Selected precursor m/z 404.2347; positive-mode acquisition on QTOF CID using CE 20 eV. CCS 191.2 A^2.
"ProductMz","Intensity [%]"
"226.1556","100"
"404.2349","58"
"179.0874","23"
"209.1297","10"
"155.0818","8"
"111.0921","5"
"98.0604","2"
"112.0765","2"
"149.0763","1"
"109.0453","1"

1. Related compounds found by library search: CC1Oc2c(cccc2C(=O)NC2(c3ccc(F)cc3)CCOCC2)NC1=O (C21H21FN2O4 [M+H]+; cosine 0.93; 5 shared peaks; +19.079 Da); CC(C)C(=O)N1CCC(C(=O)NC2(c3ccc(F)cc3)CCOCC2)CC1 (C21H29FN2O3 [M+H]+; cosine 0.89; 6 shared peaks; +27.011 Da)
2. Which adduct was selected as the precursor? [M+H]+
3. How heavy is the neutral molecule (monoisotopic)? 403.2271
4. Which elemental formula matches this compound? C22H30FN3O3
5. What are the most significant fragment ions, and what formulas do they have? 179.0874 C11H12FO+; 155.0818 C7H11N2O2+; 111.0921 C6H11N2+
6. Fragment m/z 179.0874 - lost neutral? C11H19N3O2
7. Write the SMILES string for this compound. O=C(NC1(c2ccc(F)cc2)CCOCC1)C1CCN(C(=O)N2CCCC2)CC1
